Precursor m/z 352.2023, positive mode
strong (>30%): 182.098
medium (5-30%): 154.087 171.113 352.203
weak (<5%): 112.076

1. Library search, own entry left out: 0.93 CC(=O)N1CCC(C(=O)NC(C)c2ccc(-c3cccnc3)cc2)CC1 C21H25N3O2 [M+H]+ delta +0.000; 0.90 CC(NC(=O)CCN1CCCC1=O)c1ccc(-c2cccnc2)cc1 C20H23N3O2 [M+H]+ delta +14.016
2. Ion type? [M+H]+
3. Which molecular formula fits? C21H25N3O2
4. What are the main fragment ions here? 182.098 C13H12N+; 171.113 C8H15N2O2+; 154.087 C8H12NO2+
5. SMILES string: C(C)(NC(=O)C1CCCN(C(C)=O)C1)c1ccc(-c2cccnc2)cc1
6. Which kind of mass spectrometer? Bruker timsTOF Pro 2
7. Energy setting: 20 eV
8. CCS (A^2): 187.5
